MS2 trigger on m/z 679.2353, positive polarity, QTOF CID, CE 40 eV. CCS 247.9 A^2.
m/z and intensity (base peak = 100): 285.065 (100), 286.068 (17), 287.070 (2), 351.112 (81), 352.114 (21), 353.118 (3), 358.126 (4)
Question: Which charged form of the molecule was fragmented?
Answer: [2M+Na]+
Question: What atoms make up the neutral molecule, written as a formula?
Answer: C18H17FN2O3
Question: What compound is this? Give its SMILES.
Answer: c1(CNC(=O)CN2C(=O)C3C4C=CC(C4)C3C2=O)cccc(F)c1
Question: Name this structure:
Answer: 2-{3,5-dioxo-4-azatricyclo[5.2.1.0,2,6]dec-8-en-4-yl}-N-[(3-fluorophenyl)methyl]acetamide
